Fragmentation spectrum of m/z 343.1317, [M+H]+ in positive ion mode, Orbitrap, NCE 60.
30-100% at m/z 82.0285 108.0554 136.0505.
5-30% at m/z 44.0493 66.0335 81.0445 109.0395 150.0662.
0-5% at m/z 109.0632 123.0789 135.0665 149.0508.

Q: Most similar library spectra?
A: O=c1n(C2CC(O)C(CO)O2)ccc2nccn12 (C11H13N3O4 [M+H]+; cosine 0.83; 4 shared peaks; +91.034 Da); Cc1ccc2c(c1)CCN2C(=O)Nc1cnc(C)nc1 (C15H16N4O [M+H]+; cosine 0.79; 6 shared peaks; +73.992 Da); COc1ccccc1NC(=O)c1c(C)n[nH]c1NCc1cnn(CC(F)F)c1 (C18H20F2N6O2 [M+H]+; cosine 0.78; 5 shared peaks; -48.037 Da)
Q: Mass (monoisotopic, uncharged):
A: 342.1241
Q: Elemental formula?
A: C16H15FN6O2
Q: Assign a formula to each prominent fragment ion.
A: 150.0662 C7H8N3O+; 108.0554 C5H6N3+; 82.0285 C4H4NO+; 81.0445 C4H5N2+; 44.0493 C2H6N+
Q: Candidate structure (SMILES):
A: CN(CC(=O)NC)c1ncncc1-c1nc(-c2ccccc2F)no1
